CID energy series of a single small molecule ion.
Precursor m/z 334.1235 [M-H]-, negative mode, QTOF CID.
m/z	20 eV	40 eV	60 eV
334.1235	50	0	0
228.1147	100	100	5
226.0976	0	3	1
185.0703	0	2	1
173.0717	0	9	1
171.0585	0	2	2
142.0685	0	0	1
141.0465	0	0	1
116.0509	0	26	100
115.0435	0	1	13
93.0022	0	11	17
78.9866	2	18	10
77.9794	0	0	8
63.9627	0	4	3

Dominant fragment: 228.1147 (C13H14N3O-) at low energy, 116.0509 (C8H6N-) at high energy.
{"formula": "C16H21N3O3S", "name": "2-[4-(2-methanesulfonylethyl)piperazine-1-carbonyl]-1H-indole", "smiles": "CS(=O)(=O)CCN1CCN(C(=O)c2cc3ccccc3[nH]2)CC1"}
